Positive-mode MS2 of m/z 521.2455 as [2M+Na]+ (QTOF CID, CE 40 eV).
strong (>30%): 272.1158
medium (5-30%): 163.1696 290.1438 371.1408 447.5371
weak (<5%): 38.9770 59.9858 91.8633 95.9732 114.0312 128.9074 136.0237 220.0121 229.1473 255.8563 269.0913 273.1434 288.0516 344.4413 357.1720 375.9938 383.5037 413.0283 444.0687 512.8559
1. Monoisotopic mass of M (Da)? 249.1277
2. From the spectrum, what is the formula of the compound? C13H16FN3O
3. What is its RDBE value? 7
4. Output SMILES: O=C(Nc1ccc(F)nc1)N1CCC2(CCC2)C1
